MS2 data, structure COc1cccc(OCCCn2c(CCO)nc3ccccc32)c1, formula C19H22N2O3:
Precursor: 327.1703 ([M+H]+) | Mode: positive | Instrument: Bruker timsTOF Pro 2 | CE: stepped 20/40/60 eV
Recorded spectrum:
77.039 ... 7
79.054 ... 3
92.026 ... 3
107.049 ... 7
109.065 ... 4
131.061 ... 6
132.069 ... 16
137.060 ... 17
145.077 ... 13
157.076 ... 8
159.092 ... 38
161.071 ... 3
163.087 ... 3
165.092 ... 6
171.092 ... 4
175.087 ... 6
186.115 ... 4
187.123 ... 7
203.118 ... 5
327.171 ... 100
